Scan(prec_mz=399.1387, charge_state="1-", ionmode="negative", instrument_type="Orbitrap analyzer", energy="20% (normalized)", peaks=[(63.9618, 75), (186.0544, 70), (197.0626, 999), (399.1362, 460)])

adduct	[M-H]-
formula	C21H24N2O4S
fragments	63.9618 O2S-
smiles	Cc1cc(C)c(C)c(S(=O)(=O)NC(Cc2c[nH]c3ccccc23)C(=O)O)c1C
name	N-[(2,3,5,6-tetramethylphenyl)sulfonyl]tryptophan
